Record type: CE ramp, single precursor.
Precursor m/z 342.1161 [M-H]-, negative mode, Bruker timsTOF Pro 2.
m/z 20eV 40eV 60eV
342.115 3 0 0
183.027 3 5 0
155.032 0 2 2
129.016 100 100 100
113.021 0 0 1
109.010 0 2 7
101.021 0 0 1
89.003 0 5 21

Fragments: 129.016 C6H3F2O-; 89.003 C6HO-
Formula: C16H19F2NO5
Smiles: CC(Oc1ccc(F)c(F)c1)C(=O)N(CC(=O)O)C1CCOCC1
